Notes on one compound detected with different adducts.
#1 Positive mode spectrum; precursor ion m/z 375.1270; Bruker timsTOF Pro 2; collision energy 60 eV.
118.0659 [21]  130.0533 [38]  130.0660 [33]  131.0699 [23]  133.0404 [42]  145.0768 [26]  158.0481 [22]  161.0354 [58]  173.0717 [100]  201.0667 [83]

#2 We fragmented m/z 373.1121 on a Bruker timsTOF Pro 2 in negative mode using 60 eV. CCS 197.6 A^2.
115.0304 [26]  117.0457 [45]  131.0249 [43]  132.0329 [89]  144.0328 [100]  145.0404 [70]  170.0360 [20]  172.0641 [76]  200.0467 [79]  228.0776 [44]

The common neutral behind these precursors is 374.1197 from 375.1270 as [M+H]+; 374.1194 from 373.1121 as [M-H]-.
- Composition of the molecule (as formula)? C18H16F2N4O3
- Assigned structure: O=C(NCc1ccc(OC(F)F)cn1)c1ccc2c(c1)[nH]c(=O)n2C1CC1
- Exam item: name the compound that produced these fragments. 1-cyclopropyl-N-{[5-(difluoromethoxy)pyridin-2-yl]methyl}-2-oxo-2,3-dihydro-1H-1,3-benzodiazole-5-carboxamide
